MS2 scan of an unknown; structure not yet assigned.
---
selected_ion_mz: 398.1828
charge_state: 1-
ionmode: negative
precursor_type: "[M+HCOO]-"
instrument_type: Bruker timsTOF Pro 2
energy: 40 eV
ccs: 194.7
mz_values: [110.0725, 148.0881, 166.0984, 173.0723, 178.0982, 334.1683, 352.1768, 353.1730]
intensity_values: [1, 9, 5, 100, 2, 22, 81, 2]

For [M+HCOO]- the neutral molecule weighs 398.1828 - 44.9982 = 353.1846.
Entry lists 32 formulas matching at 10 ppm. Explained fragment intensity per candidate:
C19H23N5O2 -1.6 ppm, 100%
C16H24FN5O3 -4.9 ppm, 100%
C17H22F3N5 +5.3 ppm, 100%
C17H28N3O3P -6.3 ppm, 100%
Tied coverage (C19H23N5O2 / C17H22F3N5). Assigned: C19H23N5O2 | -1.6 ppm | RDBE 11
Assigned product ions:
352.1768 C19H22N5O2-, loss of formic acid from the adduct (CH2O2)
334.1683 C19H20N5O-, loss of CH4O3
173.0723 C10H9N2O-, loss of C10H15N3O3
166.0984 C8H12N3O-, loss of C12H12N2O3
148.0881 C8H10N3-, loss of C12H14N2O4
Cleaved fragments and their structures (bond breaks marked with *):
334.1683 *C1CC(c2nncn2C)CC1CNC(=O)c1ccc2ccn(C)c2c1
173.0723 *NC(=O)c1ccc2ccn(C)c2c1
166.0984 *C1CC(c2nncn2C)CC1O
148.0881 *C1CC(c2nncn2C)CC1*
These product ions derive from Cn1cnnc1C1CC(O)C(CNC(=O)c2ccc3ccn(C)c3c2)C1, molecular formula C19H23N5O2.
Heads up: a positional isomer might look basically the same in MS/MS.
